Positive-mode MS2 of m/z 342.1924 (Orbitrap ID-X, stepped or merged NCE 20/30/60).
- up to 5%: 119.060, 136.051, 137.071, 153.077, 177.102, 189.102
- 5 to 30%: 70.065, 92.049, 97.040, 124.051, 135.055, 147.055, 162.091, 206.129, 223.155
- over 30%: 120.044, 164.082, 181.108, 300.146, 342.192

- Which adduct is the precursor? [M+H]+
- What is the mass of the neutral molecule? 341.1852
- Any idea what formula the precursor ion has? C18H24N5O2+
- Dominant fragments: 300.146 C15H18N5O2+; 181.108 C8H13N4O+; 164.082 C8H10N3O+
- Fragment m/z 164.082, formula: C8H10N3O+
- Determine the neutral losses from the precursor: C3H6 (propene) to 300.146
- Fingerprint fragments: 70.065 = pyrrolinium (proline/pyrrolidine immonium)
- Neutral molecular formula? C18H23N5O2
- DBE: 10
- Functional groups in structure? amide, aniline nitrogen, pyridine, pyrrolidine
- Propose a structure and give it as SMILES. n1ccnc(OCCC)c1N1CCC(NC(=O)Cc2cccnc2)C1
- What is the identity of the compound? N-[1-(3-PROPOXYPYRAZIN-2-YL)PYRROLIDIN-3-YL]-2-(PYRIDIN-3-YL)ACETAMIDE
